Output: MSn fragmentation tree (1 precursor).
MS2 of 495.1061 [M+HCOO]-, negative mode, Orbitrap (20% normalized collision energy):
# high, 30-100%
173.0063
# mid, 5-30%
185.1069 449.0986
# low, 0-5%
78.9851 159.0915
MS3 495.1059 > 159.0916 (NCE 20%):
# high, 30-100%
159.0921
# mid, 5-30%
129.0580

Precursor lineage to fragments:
C22H24FN2O6S2- -(C12H13FO6S2)-> C10H11N2-
Which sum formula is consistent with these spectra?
C21H23FN2O4S2
SMILES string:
Cc1cc(S(=O)(=O)C2CS(=O)(=O)CC2NCCc2c[nH]c3ccccc23)ccc1F
